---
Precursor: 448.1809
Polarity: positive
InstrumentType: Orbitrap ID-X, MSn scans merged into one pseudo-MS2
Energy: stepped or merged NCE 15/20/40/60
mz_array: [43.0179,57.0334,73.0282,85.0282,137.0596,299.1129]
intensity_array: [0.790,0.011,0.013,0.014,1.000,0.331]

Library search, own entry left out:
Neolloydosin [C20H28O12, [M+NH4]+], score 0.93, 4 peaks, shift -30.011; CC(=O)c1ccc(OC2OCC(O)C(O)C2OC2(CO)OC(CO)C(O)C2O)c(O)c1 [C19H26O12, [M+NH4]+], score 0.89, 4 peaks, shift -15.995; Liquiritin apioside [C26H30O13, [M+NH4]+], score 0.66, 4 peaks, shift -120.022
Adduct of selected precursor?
[M+NH4]+
Candidate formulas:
C18H27ClF4N2OS (+0.5 ppm), C19H26O11 (-1.0 ppm), C22H27N2O3PS (-2.2 ppm), C21H26ClF3N2S (+3.1 ppm), C16H27FO12 (-3.7 ppm); 104 CHNOPSFCl formulas within 5 ppm
What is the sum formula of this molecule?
C19H26O11
Identify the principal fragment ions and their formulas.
299.1129 C14H19O7+, 137.0596 C8H9O2+, 43.0179 C2H3O+
Compound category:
Organooxygen compounds / Carbohydrates and carbohydrate conjugates
Top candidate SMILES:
c1cc(OC2OC(COC3OCC(O)C(O)C3O)C(O)C(O)C2O)ccc1C(C)=O
Name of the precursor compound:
Bungeiside C
